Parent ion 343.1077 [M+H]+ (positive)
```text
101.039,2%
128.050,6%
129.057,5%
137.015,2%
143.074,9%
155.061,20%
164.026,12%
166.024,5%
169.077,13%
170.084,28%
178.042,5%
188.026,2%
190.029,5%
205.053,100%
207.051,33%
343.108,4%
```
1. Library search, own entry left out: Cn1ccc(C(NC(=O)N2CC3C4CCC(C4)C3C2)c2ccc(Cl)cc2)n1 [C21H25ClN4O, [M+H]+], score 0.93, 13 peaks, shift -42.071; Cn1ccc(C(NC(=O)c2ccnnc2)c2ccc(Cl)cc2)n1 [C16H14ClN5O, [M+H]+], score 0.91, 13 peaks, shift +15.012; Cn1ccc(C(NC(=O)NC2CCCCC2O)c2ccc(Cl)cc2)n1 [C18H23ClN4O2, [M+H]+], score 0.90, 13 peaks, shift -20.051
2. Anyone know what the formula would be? C16H15ClN6O
3. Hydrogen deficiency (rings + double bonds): 12
4. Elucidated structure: Cn1ccc(C(NC(=O)c2nccnc2N)c2ccc(Cl)cc2)n1
5. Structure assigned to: 3-amino-N-[(4-chlorophenyl)(1-methyl-1H-pyrazol-3-yl)methyl]pyrazine-2-carboxamide
6. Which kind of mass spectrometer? Bruker timsTOF Pro 2
7. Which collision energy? stepped 20/40/60 eV
8. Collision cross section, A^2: 190.5
